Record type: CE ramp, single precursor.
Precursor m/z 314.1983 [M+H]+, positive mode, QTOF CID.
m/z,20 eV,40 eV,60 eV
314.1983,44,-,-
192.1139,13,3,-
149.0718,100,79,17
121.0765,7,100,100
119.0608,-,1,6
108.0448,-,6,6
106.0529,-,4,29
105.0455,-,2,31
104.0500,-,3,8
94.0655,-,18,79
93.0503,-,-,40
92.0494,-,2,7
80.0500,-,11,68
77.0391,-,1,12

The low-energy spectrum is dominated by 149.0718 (C8H9N2O+), the high-energy spectrum by 121.0765 (C7H9N2+).
Exercise: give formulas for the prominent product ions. 192.1139 C10H14N3O+, 149.0718 C8H9N2O+, 121.0765 C7H9N2+, 106.0529 C6H6N2+, 105.0455 C6H5N2+, 94.0655 C6H8N+, 80.0500 C5H6N+, 77.0391 C6H5+. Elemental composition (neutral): C17H23N5O. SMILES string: Cn1cc(C(=O)N2CCC(Cc3ncc[nH]3)CC2)c(C2CC2)n1.
